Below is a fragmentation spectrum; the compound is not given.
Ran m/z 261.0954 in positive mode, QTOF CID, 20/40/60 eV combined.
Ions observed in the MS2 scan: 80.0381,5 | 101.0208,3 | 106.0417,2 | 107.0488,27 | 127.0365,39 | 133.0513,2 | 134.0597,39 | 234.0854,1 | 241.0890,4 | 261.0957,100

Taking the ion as [M+H]+, the neutral mass is 261.0954 - 1.0073 = 260.0881 Da.
Got 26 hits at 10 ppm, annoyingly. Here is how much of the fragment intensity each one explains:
C10H11F3N4O -1.4 ppm, 100%
C13H10F2N4 +3.0 ppm, 100%
C8H13FN6OS +9.9 ppm, 100%
Rather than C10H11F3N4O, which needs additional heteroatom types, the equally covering C13H10F2N4 is selected (+3.0 ppm, RDBE 10).
Proposed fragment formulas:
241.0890 C13H10FN4+, loss of hydrogen fluoride (FH)
134.0597 C6H6N4+, loss of C7H5F2
127.0365 C7H5F2+, loss of C6H6N4
Annotated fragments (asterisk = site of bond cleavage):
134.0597 *Nc1cnc2[nH]ncc2c1
127.0365 *Cc1c(F)cccc1F
Compound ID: N-[(2,6-difluorophenyl)methyl]-1H-pyrazolo[3,4-b]pyridin-5-amine; molecular formula C13H10F2N4; SMILES Fc1cccc(F)c1CNc1cnc2[nH]ncc2c1
